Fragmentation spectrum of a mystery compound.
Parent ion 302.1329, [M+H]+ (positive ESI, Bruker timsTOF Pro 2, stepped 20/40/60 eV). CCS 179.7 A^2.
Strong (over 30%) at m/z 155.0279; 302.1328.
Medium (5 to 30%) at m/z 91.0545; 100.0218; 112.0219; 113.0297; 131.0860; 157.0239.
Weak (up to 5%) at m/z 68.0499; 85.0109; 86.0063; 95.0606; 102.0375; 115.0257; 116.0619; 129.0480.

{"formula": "C16H19N3OS", "smiles": "Cc1ncsc1CNC(=O)NC1CCc2ccccc2C1"}
